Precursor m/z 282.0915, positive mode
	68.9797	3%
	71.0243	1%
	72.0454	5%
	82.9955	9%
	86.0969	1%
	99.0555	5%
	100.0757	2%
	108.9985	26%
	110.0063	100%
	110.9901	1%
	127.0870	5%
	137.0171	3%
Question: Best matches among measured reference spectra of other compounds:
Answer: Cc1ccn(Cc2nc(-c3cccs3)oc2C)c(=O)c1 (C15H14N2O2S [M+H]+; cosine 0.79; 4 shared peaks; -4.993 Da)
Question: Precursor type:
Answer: [M+H]+
Question: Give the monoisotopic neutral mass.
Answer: 281.0834
Question: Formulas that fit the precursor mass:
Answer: C12H13ClFN5 (-0.5 ppm), C12H15N3O3S (+2.9 ppm), C9H13F6NO2 (-2.9 ppm), C6H15ClF3N5O2 (-8.6 ppm); 32 CHNOPSFCl formulas within 10 ppm
Question: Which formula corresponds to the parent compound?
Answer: C12H15N3O3S
Question: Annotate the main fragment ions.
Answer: 137.0171 C6H5N2S+, 82.9955 C4H3S+, 72.0454 C3H6NO+
Question: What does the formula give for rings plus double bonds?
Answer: 7
Question: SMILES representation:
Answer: n1c(-c2cccs2)oc(=O)n1CC(=O)N(CC)CC
Question: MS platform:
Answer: Bruker timsTOF Pro 2
Question: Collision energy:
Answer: 60 eV
Question: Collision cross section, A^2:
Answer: 162.0
